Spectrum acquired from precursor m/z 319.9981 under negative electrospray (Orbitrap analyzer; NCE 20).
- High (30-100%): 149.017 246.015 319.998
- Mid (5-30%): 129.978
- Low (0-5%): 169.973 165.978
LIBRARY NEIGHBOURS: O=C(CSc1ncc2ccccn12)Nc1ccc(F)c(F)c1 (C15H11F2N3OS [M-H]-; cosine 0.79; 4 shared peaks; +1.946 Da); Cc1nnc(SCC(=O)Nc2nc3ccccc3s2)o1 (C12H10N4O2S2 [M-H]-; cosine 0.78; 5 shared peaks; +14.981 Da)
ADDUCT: [M-H]-
FORMULA: C13H11N3OS3
GROUPS: amide, thioether, benzene ring, thiazole
SMILES: c1cccc2nc(NC(=O)CSc3nc(C)cs3)sc12
NAME: N-(1,3-benzothiazol-2-yl)-2-[(4-methyl-1,3-thiazol-2-yl)sulfanyl]acetamide
